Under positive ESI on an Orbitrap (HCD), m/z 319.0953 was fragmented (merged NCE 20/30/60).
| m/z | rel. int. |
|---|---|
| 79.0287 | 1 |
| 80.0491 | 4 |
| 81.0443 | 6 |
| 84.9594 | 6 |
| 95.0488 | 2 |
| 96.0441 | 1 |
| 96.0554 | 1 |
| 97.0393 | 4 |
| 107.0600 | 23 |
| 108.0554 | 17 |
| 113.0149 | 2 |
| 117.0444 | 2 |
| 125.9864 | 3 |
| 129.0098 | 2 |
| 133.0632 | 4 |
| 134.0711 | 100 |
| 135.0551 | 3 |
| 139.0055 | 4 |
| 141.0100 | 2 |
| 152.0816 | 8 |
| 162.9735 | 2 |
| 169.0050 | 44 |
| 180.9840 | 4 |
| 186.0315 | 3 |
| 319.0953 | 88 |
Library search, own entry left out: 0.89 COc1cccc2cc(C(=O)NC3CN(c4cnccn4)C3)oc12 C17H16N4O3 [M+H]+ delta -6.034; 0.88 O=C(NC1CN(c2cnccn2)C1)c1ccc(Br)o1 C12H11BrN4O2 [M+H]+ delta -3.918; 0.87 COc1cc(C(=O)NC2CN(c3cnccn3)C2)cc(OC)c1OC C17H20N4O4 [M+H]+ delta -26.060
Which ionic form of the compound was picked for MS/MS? [M+H]+
Assigned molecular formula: C15H15ClN4O2
Give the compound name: 5-chloro-2-methoxy-N-[1-(pyrazin-2-yl)azetidin-3-yl]benzamide
Molecular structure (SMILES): O=C(NC1CN(c2cnccn2)C1)c1cc(Cl)ccc1OC
